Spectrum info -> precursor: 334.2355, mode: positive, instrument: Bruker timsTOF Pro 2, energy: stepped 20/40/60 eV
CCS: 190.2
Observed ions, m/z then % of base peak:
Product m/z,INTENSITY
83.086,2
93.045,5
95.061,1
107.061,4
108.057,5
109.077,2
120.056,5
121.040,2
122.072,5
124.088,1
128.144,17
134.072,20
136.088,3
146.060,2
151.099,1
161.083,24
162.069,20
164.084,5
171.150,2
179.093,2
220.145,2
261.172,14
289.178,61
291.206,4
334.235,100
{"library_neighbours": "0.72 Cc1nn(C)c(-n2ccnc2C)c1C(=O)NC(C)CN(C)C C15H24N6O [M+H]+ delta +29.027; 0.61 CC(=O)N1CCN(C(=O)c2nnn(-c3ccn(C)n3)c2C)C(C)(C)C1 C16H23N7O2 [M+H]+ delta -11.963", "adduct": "[M+H]+", "formula": "C16H27N7O", "precursor_ion": "C16H28N7O+", "fragments": "289.178 C14H21N6O+; 128.144 C8H18N+; 107.061 C6H7N2+; 93.045 C5H5N2+", "neutral_losses": "C2H7N (dimethylamine or ethylamine) to 289.178", "smiles": "Cc1c(C(=O)NC(CC(C)C)CN(C)C)nnn1-c1ccn(C)n1"}
